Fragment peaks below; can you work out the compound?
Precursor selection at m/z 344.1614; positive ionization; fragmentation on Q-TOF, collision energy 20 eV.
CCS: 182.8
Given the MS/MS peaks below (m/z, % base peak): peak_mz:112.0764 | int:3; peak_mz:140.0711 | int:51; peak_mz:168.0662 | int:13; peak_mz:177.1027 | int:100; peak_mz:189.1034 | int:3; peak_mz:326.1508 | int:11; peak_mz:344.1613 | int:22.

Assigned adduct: [M+H]+. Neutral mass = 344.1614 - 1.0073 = 343.1541 Da.
Of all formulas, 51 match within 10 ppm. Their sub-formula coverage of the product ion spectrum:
C15H22FN3O5 -0.7 ppm, 100%
C11H21N9O2S +0.7 ppm, 100%
C18H21N3O4 +2.7 ppm, 100%
C13H22ClN7O2 +5.2 ppm, 100%
Tied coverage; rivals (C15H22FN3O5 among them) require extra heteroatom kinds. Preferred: C18H21N3O4, +2.7 ppm, RDBE 10.
What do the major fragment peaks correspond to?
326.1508 C18H20N3O3+, loss of water (H2O)
177.1027 C10H13N2O+, loss of C8H9NO3
168.0662 C8H10NO3+, loss of C10H12N2O
140.0711 C7H10NO2+, loss of C11H12N2O2
Fragment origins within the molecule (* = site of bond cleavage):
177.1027 *Nc1cccc(N2CCCC2=O)c1
168.0662 *C(=O)CN1C(=O)C(C)C(C)C1=O
140.0711 *CN1C(=O)C(C)C(C)C1=O
The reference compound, c1c(NC(=O)CN2C(=O)C(C)C(C)C2=O)cccc1N1CCCC1=O, has the formula C18H21N3O4.
